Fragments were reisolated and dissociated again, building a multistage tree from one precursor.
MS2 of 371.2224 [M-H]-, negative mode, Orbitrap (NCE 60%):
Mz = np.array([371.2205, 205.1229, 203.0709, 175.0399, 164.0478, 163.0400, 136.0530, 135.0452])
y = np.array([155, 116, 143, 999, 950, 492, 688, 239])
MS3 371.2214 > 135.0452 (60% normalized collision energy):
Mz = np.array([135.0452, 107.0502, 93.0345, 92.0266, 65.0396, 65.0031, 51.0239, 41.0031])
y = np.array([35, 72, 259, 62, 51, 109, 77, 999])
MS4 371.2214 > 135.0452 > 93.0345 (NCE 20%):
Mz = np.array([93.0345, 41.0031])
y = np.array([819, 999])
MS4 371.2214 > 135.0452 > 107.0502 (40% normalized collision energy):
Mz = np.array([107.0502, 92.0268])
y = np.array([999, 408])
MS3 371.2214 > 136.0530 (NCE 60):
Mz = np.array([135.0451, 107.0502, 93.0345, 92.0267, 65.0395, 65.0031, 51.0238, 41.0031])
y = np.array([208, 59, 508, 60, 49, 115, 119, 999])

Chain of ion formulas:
C23H31O4- -(C15H24O2)-> C8H7O2- -(C2H2O)-> C6H5O-
C23H31O4- -(C15H24O2)-> C8H7O2- -(CO)-> C7H7O-
C23H31O4- -(C15H23O2)-> C8H8O2-
Q: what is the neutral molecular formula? C23H32O4. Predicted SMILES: CC(=CCc1c(O)cc(C)c(C=O)c1O)CCC1(C)C(C)CCC(=O)C1C. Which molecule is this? LL-Z1272.Episilon.
